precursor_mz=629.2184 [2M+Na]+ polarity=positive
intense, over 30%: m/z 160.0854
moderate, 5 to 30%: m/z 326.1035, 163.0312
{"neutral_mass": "303.1154", "formula": "C14H17N5OS", "smiles": "c1(C)cnc(CCNC(=O)Nc2nc3c(s2)CCC3)nc1", "instrument": "Bruker timsTOF Pro 2", "collision_energy": "40 eV", "ccs": "259.2"}
